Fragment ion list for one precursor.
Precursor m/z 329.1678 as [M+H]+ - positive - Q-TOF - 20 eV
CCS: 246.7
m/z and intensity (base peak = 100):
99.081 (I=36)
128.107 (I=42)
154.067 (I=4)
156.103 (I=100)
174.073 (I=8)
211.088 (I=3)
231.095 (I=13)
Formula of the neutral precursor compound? C16H22F2N2O3. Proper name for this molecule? N-({[2-(difluoromethoxy)-6-methylphenyl]carbamoyl}methyl)-3,3-dimethylbutanamide. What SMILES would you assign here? Cc1cccc(OC(F)F)c1NC(=O)CNC(=O)CC(C)(C)C.
